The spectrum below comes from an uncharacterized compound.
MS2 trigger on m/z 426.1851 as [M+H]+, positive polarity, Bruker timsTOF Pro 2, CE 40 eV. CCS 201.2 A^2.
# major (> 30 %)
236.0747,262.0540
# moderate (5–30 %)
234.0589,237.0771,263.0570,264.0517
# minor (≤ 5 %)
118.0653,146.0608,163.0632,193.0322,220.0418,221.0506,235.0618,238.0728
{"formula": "C23H27N3O3S", "smiles": "Cc1nc(-c2ccc(OC)c(OC)c2)sc1C(=O)NCc1ccc(CN(C)C)cc1", "name": "2-(3,4-dimethoxyphenyl)-N-({4-[(dimethylamino)methyl]phenyl}methyl)-4-methyl-1,3-thiazole-5-carboxamide"}
